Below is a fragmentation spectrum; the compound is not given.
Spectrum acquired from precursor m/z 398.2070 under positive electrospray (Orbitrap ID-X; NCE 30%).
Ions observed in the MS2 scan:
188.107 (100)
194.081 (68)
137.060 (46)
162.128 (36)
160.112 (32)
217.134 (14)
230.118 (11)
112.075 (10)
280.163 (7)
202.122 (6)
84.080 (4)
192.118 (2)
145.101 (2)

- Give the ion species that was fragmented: [M+H]+
- Formula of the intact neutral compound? C22H27N3O4
- Translate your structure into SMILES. c1cccc(CC2CCCN2C(=O)NCc2ccc(OCC(N)=O)c(OC)c2)c1
